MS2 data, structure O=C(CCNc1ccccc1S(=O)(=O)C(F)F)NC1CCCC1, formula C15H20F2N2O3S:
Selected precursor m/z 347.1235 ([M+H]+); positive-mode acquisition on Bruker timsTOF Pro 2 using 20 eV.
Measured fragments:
tall (over 30%): 232.1577 / 347.1244 [C15H21F2N2O3S+] | medium (5 to 30%): 86.0965 [C5H12N+] / 128.1076 [C7H14NO+] / 140.1074 [C8H14NO+] / 220.0246 [C8H8F2NO2S+]
